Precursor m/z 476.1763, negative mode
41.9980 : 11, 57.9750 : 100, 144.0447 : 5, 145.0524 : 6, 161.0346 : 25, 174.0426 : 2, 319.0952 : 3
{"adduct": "[M-H]-", "neutral_mass": "477.1835", "candidate_formulas": "C25H27N5O3S (+0.2 ppm), C20H34Cl2N5O2P (+1.8 ppm), C22H25F2N5O5 (+2.5 ppm); 118 CHNOPSFCl formulas within 5 ppm", "formula": "C25H27N5O3S", "fragments": "41.9980 CNO-", "smiles": "COc1ccc2[nH]cc(CCNC(=O)c3cccc(NC(=O)c4nnc(CC(C)C)s4)c3)c2c1", "name": "N-(3-{[2-(5-METHOXY-1H-INDOL-3-YL)ETHYL]CARBAMOYL}PHENYL)-5-(2-METHYLPROPYL)-1,3,4-THIADIAZOLE-2-CARBOXAMIDE", "instrument": "Orbitrap ID-X", "collision_energy": "60% (normalized)"}
